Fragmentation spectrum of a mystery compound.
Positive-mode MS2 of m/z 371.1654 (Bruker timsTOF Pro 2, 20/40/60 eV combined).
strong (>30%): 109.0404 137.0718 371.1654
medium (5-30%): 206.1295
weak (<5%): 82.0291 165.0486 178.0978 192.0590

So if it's [M+H]+, the molecule itself is 371.1654 - 1.0073 = 370.1581 Da.
Even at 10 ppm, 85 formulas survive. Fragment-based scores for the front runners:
C18H28ClN2O2P +1.2 ppm, 100%
C18H22N6OS +1.5 ppm, 100%
C15H23FN6O2S -1.6 ppm, 100%
C17H24ClFN4O2 +2.5 ppm, 100%
C15H20F2N6O3 +4.4 ppm, 100%
On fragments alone C18H22N6OS and C15H20F2N6O3 are a draw. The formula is C18H22N6OS (+1.5 ppm, RDBE 11).
How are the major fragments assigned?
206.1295 C11H16N3O+, loss of C7H7N3S
178.0978 C9H12N3O+, loss of C9H11N3S
137.0718 C7H9N2O+, loss of C11H14N4S
109.0404 C5H5N2O+, loss of C13H18N4S
Suggested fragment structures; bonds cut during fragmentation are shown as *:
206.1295 *CCN(CC*)C(=O)c1cn(CC)nc1C
137.0718 *C(=O)c1cn(CC)nc1C
109.0404 *C(=O)c1cn(*)nc1C
Verdict: CCn1cc(C(=O)N2CCN(c3ncnc4sc(C)cc34)CC2)c(C)n1 (formula C18H22N6OS).
